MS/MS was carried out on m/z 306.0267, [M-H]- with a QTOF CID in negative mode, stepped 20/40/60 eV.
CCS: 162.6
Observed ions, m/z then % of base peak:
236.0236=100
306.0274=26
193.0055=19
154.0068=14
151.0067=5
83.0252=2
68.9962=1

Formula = C11H9ClF3N3O2
Smiles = c1(NCC(O)C(F)(F)F)nnc(-c2cccc(Cl)c2)o1
